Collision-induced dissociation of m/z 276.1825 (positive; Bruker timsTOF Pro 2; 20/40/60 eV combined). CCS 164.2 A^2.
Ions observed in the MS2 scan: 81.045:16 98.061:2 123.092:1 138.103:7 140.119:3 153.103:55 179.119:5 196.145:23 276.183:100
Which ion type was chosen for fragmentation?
[M+H]+
Molecular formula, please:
C14H21N5O
Rings/DBs:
7
Molecular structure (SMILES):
CCc1nnc(C2CCCN(Cc3ccn[nH]3)C2C)o1
